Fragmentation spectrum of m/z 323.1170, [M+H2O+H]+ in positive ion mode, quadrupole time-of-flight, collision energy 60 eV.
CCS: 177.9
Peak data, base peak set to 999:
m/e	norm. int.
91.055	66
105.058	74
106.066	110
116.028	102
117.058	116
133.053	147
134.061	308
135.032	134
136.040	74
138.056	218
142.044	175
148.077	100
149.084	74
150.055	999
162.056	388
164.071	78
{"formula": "C16H17ClN2O2", "smiles": "Cc1noc(Cl)c1CCC(=O)N1CCC1c1ccccc1", "name": "3-(5-chloro-3-methyl-1,2-oxazol-4-yl)-1-(2-phenylazetidin-1-yl)propan-1-one"}
